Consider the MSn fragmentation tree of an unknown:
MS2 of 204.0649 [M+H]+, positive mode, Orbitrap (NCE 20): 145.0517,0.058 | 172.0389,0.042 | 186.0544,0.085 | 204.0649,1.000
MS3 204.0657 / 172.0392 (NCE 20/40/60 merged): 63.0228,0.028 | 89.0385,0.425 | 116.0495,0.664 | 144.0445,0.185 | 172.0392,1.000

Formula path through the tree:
C11H10NO3+, minus CH4O gives C10H6NO2+
Formula: C11H9NO3
Class: Isoquinolines and derivatives
Smiles: Cn1cc(C(=O)O)c2ccccc2c1=O
